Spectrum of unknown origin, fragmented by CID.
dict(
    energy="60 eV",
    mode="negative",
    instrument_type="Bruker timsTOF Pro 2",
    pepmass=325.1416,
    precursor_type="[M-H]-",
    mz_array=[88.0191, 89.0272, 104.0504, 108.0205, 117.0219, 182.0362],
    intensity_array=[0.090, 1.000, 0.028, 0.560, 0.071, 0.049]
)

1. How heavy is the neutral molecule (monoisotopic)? 326.1491
2. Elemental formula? C16H18N6O2
3. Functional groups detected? amide; benzene ring; pyrazole
4. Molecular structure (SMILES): Cn1nnc2cc(C(=O)Nc3cnn(CC4CCCO4)c3)ccc21
5. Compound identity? 1-methyl-N-{1-[(oxolan-2-yl)methyl]-1H-pyrazol-4-yl}-1H-1,2,3-benzotriazole-5-carboxamide
